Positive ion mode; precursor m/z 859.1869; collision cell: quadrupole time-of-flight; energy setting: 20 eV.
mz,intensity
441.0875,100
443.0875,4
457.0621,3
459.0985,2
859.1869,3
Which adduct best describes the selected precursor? [2M+Na]+
Which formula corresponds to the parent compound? C18H18F4N2O3S
